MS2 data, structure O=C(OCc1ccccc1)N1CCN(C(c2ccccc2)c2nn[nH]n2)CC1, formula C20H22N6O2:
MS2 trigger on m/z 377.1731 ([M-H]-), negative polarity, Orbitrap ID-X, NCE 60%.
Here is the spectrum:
mz,intensity,formula
42.0092,37,
44.9976,6,CHO2-
101.0390,100,
105.0339,4,
107.0495,8,
116.0499,11,
121.0287,3,
133.0287,9,
